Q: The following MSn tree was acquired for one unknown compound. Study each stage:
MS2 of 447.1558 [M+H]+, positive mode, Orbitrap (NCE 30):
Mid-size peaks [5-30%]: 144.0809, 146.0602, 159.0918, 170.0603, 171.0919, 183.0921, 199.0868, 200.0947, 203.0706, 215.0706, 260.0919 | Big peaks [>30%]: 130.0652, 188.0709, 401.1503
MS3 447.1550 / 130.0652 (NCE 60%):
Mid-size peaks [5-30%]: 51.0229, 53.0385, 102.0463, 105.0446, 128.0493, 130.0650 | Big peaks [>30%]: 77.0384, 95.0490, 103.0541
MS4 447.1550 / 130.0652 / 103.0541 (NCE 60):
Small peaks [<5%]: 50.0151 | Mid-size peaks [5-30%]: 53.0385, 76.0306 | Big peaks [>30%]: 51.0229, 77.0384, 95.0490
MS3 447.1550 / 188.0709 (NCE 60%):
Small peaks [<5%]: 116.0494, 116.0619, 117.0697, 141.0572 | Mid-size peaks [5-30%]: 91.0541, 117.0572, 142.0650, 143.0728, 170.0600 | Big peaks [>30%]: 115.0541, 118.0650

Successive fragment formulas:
C25H23N2O6+, minus C16H15NO6 gives C9H8N+, minus CHN gives C8H7+
C25H23N2O6+, minus C14H13NO4 gives C11H10NO2+
Q: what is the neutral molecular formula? C25H22N2O6
To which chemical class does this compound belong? Carboxylic acids and derivatives / Amino acids, peptides, and analogues
Identify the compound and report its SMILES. O=C(COc1ccc2c3c(c(=O)oc2c1)CCC3)NC(Cc1c[nH]c2ccccc12)C(=O)O
